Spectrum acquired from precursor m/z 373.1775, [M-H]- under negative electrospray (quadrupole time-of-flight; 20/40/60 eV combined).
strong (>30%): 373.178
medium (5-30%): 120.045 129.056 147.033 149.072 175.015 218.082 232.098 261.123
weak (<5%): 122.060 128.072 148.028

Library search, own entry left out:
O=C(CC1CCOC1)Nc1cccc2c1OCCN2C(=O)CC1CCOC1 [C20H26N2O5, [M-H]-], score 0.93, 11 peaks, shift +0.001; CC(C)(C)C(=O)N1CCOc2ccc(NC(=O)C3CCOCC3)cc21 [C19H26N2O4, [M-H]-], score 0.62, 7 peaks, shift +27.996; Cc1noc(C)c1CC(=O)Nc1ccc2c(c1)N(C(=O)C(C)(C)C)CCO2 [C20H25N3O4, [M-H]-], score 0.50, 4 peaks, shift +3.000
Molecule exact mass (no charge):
374.1842
Which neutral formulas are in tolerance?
C20H26N2O5 (+1.6 ppm), C20H27ClN4O (-6.8 ppm), C22H28FO2P (+9.8 ppm); 75 CHNOPSFCl formulas within 10 ppm
Give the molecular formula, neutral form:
C20H26N2O5
What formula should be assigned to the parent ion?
C20H25N2O5-
Substance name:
N-[4-(oxane-4-carbonyl)-3,4-dihydro-2H-1,4-benzoxazin-8-yl]oxane-4-carboxamide
Putative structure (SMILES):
O=C(Nc1cccc2c1OCCN2C(=O)C1CCOCC1)C1CCOCC1
